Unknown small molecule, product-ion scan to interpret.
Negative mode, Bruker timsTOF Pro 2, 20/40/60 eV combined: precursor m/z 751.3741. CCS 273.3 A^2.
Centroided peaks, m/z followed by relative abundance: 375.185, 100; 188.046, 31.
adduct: [2M-H]-
neutral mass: 376.1899
fragments: 375.185 C22H23N4O2-; 188.046 C9H6N3O2-
formula: C22H24N4O2
groups: amide, benzene ring, pyrazole, pyrimidine
smiles: Cc1[nH]c2ccnn2c(=O)c1CC(=O)N1c2ccccc2C2(C)CCCCC12
